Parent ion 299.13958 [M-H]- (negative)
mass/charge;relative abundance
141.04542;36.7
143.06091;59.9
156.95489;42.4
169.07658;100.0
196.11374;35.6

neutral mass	300.1474
candidate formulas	C12H21ClN6O (+1.1 ppm), C15H22F2N2S (-1.1 ppm), C11H21N6O2P (+1.7 ppm), C17H20N2O3 (-1.8 ppm), C12H20F4N2O2 (+2.6 ppm); 16 CHNOPSFCl formulas within 5 ppm
formula	C17H20N2O3
fragments	169.07658 C11H9N2-, 143.06091 C9H7N2-, 141.04542 C9H5N2-
smiles	COC1CCC(C(=O)O)(n2cc(-c3ccccc3)cn2)CC1
instrument	Orbitrap ID-X
collision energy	60% (normalized)
